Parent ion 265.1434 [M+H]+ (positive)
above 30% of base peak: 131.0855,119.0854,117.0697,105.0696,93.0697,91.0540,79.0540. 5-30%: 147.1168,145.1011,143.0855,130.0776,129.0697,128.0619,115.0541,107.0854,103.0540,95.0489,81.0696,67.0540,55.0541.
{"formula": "C15H20O4", "precursor_ion": "C15H21O4+", "fragments": "145.1011 C11H13+; 131.0855 C10H11+; 119.0854 C9H11+; 117.0697 C9H9+; 105.0696 C8H9+; 93.0697 C7H9+; 91.0540 C7H7+; 79.0540 C6H7+", "class": "Terpene lactones", "smiles": "C1OC(=O)C(=C)C1CC=C(C)CC1CC(C)C(=O)O1", "name": "(4R)-3-methylidene-4-[(E)-3-methyl-4-(4-methyl-5-oxooxolan-2-yl)but-2-enyl]oxolan-2-one", "main_genus": "Anthemis", "instrument": "Orbitrap ID-X", "collision_energy": "NCE 60"}
